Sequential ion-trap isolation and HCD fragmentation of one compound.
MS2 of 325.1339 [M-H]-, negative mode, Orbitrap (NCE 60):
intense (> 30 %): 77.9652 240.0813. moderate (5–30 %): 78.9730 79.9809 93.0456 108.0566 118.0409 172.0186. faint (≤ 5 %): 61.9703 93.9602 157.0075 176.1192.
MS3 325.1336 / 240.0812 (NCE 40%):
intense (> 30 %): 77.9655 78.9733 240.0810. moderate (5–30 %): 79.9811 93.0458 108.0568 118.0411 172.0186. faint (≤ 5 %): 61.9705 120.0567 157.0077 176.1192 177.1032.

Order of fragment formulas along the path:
C14H21N4O3S-, minus C4H7NO gives C10H14N3O2S-
Empirical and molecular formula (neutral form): C14H22N4O3S. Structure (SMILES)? CC(C)NC(=O)NS(=O)(=O)c1cnccc1N1CCCCC1.
